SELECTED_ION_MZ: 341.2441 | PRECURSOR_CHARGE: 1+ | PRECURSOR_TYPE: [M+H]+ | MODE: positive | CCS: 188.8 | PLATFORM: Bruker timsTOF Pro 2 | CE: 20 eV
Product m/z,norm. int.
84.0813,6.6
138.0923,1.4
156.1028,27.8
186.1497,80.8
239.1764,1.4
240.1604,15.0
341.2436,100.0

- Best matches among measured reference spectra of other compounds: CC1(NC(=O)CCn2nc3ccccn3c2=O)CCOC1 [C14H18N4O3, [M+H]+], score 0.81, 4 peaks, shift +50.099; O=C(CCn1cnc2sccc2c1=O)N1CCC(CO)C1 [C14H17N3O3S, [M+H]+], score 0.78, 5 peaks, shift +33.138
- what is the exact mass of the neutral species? 340.2362
- So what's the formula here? C18H32N2O4
- Label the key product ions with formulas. 240.1604 C13H22NO3+; 186.1497 C10H20NO2+; 156.1028 C8H14NO2+
- Which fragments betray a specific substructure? 84.0813 = tetrahydropyridinium (piperidine type)
- Suggested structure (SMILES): CC(C)(C)C(=O)NCCC(=O)N1CCC(OCC2CCCO2)CC1
